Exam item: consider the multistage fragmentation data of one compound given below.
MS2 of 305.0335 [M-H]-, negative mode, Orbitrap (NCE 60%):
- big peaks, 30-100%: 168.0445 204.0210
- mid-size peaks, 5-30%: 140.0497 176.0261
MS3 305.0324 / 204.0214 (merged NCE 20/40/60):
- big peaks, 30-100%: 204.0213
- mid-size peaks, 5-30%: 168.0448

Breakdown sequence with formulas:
C14H10ClN2O4-, minus C3H3NO3 gives C11H7ClNO-
What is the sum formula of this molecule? C14H11ClN2O4. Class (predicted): Organic acids and derivatives > Carboxylic acids and derivatives > Amino acids, peptides, and analogues. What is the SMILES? O=C(O)CNC(=O)c1ncc(-c2cccc(Cl)c2)cc1O. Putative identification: Vadadustat.
